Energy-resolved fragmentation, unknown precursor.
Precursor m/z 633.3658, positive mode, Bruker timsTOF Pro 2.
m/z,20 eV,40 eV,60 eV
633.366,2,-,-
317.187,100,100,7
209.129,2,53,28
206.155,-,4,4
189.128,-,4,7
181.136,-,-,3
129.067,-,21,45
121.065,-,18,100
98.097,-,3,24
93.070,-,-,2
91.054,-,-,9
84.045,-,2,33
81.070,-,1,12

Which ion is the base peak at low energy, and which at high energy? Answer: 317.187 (C18H25N2O3+) and 121.065 (C8H9O+), respectively.
Precursor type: [2M+H]+
Formula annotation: C18H24N2O3
Annotation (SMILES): COc1ccccc1C1(CNC(=O)C2CCC(=O)N2)CCCC1
